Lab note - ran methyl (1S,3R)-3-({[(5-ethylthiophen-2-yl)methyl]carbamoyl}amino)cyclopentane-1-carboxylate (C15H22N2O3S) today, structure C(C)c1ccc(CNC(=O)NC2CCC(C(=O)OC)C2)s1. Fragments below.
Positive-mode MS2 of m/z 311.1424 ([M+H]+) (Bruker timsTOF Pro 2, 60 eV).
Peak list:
over 30%: m/z 125.0426 [C7H9S+] / 91.0551 / 110.0191 [C6H6S+] / 97.0114 [C5H5S+]
5 to 30%: m/z 79.0548 [C6H7+] / 81.0706 [C6H9+] / 112.0767 [C6H10NO+] / 67.0550 [C5H7+]
